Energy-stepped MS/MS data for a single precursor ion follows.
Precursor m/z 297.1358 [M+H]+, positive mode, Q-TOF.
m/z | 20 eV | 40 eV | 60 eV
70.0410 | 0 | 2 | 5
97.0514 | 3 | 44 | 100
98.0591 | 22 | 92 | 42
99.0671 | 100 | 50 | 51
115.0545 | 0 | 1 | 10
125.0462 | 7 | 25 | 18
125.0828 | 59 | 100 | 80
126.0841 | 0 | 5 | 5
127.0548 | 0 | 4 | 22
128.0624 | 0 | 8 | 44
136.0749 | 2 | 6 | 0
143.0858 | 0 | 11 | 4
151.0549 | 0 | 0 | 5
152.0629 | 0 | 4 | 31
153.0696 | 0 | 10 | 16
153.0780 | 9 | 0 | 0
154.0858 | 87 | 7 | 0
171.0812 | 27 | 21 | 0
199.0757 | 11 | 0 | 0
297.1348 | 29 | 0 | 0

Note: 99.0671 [C3H7N4+] is the top peak at low CE, replaced by 97.0514 [C3H5N4+] once the energy is high.
{"fragments": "199.0757 C13H11O2+; 171.0812 C12H11O+; 153.0696 C12H9+; 152.0629 C12H8+; 143.0858 C11H11+; 128.0624 C10H8+; 127.0548 C10H7+; 125.0828 C5H9N4+", "formula": "C16H16N4O2", "smiles": "CC(Oc1cccc2ccccc12)C(=O)Nc1ncnn1C"}
